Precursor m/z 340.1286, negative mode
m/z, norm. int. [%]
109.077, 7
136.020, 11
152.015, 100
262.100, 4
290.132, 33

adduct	[M-H]-
formula	C16H18F3N3O2
fragments	290.132 C15H17FN3O2-, 152.015 C7H3FNO2-, 136.020 C7H3FNO-
smiles	FC(F)Oc1cc(F)ccc1NC(=O)c1cc(C(C)C)nn1CC
name	N-[2-(difluoromethoxy)-4-fluorophenyl]-1-ethyl-3-(propan-2-yl)-1H-pyrazole-5-carboxamide
instrument	Bruker timsTOF Pro 2
collision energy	40 eV
ccs	178.1
